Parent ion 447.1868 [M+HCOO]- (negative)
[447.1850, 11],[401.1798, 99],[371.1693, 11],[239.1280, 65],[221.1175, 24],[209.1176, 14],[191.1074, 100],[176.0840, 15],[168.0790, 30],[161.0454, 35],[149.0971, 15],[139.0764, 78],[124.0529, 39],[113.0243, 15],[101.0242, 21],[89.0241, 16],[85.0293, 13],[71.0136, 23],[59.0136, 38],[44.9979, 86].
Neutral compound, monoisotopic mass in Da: 402.1890. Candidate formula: C19H30O9. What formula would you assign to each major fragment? 401.1798 C19H29O9-, 239.1280 C13H19O4-, 191.1074 C12H15O2-, 161.0454 C6H9O5-, 139.0764 C8H11O2-, 124.0529 C7H8O2-, 59.0136 C2H3O2-, 44.9979 CHO2-. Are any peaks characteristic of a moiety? 59.0136 = acetate or sugar cross-ring ion. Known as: Spionoside B. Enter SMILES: CC(C=CC1(O)C2(C)COC1(C)CC(=O)C2)OC1OC(CO)C(O)C(O)C1O. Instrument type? Orbitrap ID-X, MSn scans merged into one pseudo-MS2. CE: NCE 20/30/40/60 merged.
